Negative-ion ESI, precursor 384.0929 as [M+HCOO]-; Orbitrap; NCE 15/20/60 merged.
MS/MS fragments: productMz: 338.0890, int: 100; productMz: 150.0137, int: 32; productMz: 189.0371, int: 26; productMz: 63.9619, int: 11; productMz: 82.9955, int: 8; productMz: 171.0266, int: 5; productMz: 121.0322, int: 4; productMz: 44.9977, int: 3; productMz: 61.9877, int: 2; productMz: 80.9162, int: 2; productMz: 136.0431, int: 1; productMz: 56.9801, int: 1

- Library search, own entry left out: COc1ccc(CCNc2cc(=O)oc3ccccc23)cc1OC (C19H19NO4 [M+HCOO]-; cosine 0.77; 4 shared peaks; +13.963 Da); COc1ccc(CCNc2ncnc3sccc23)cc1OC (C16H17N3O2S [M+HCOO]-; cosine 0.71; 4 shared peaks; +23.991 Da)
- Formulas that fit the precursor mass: C15H16F2N3O2P (-0.4 ppm), C13H19F2NO5S (-1.5 ppm), C12H17N7OS2 (+3.2 ppm), C16H21NO3S2 (-4.7 ppm); 34 CHNOPSFCl formulas within 5 ppm
- Neutral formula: C16H21NO3S2
- Assign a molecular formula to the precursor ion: C17H22NO5S2-
- Peak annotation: 338.0890 C16H20NO3S2-; 189.0371 C11H9OS-; 63.9619 O2S-
- Identify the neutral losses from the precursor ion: CH2O2 (formic acid from the adduct) to 338.0890
- Resolved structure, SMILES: CC(C)CS(=O)(=O)NCc1ccc(C(O)c2ccccc2)s1
